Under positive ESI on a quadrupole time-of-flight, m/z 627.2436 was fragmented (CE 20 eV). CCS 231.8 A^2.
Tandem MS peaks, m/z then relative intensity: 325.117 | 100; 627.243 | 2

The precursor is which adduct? [2M+Na]+
Anyone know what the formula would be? C16H18N2O4
